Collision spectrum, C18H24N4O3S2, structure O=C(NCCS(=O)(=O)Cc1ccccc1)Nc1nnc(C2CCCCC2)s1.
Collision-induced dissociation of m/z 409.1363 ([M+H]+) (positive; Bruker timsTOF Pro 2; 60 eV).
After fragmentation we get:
Peak m/z;Height;annotation
75.0023;0.105;
81.0709;0.050;C6H9+
83.0865;0.147;C6H11+
84.9868;0.022;C2HN2S+
91.0553;0.760;C7H7+
100.9813;0.044;C2HN2OS+
102.0128;0.022;C2H4N3S+
106.0665;0.027;
110.0972;0.128;
127.9920;0.146;C3H2N3OS+
142.0691;0.092;
167.0643;0.147;C8H11N2S+
183.0836;0.033;
184.0909;0.475;C8H14N3S+
210.0707;1.000;C9H12N3OS+
